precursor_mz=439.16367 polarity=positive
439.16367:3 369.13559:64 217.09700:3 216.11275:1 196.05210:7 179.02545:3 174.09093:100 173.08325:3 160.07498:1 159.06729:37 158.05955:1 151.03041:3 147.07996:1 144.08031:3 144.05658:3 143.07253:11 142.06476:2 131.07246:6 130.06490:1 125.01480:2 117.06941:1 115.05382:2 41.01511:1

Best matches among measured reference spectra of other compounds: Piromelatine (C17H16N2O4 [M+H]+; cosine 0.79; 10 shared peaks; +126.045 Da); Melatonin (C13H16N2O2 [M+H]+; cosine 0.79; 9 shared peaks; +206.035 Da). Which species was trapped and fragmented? [M+H]+. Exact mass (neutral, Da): 438.1571. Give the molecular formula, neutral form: C22H23ClN6O2. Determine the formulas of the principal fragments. 369.13559 C21H22ClN2O2+, 196.05210 C10H11ClNO+, 174.09093 C11H12NO+, 143.07253 C10H9N+, 131.07246 C9H9N+. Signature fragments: 125.01480 = chlorobenzyl. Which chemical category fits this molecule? Indoles. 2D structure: COc1ccc2[nH]cc(CCNC(=O)CC(Cn3cnnn3)c3ccc(Cl)cc3)c2c1. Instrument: Orbitrap ID-X. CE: stepped or merged NCE 15/20/60.
